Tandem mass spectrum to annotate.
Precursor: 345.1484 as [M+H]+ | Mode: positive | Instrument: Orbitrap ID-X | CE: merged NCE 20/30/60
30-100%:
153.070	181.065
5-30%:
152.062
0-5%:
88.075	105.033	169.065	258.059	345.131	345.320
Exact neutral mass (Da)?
344.1412
Precursor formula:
C23H21O3+
Note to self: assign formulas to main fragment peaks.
181.065 C13H9O+; 153.070 C12H9+; 152.062 C12H8+
Peak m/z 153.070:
C12H9+
What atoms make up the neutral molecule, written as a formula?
C23H20O3
Deduced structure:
C(OC(=O)c1ccccc1-c1ccccc1)C(=O)c1ccc(CC)cc1
